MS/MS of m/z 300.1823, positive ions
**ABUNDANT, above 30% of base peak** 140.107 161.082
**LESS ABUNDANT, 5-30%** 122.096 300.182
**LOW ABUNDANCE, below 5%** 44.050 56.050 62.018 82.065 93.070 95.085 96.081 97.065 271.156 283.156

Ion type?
[M+H]+
Formulas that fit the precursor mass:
C16H21N5O (+1.4 ppm), C16H29NS2 (+2.9 ppm), C14H26N3O2P (-4.1 ppm), C15H26ClN3O (-4.7 ppm); 8 CHNOPSFCl formulas within 5 ppm
Chemical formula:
C16H21N5O
Which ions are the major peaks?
161.082 C8H9N4+, 140.107 C8H14NO+, 122.096 C8H12N+
Precursor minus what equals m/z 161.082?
C8H13NO
Which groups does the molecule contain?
amide; secondary amine; benzene ring; piperidine
Structure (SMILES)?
c1(-c2ccc(NC(=O)CCC3CCNCC3)cc2)ncn[nH]1
Identify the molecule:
3-(piperidin-4-yl)-N-[4-(4H-1,2,4-triazol-3-yl)phenyl]propanamide
MS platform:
Orbitrap ID-X
Which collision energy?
NCE 30
